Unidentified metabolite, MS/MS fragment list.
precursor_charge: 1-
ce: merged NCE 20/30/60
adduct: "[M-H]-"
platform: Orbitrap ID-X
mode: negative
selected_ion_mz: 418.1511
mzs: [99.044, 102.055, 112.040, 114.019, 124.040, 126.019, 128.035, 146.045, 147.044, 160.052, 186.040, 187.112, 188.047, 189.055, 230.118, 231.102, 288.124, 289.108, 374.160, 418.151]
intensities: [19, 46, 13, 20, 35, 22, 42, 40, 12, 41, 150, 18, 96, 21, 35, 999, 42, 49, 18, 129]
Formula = C21H25NO8
Groups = carboxylic acid; amide; benzene ring
Smiles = CCCCc1cc(=O)oc2c(C)c(OCC(=O)NC(CCC(=O)O)C(=O)O)ccc12
Name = EiM07-16978
